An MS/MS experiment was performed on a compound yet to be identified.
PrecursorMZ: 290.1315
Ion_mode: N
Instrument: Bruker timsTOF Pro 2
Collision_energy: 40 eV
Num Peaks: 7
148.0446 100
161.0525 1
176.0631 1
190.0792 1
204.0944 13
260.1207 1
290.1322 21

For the [M-H]- case the neutral comes to 290.1315 + 1.0073 = 291.1388 Da.
Of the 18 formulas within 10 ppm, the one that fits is C15H18FN3O2 (+1.6 ppm, RDBE 8).
Identify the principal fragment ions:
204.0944 C11H11FN3-, loss of C4H6O2
148.0446 C8H5FN2-, loss of C7H12NO2
Our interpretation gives 9-[(4-fluoro-1H-1,3-benzodiazol-2-yl)methyl]-2,6-dioxa-9-azaspiro[4.5]decane (C15H18FN3O2): N1(Cc2nc3c(F)cccc3[nH]2)CCOC2(CCOC2)C1
This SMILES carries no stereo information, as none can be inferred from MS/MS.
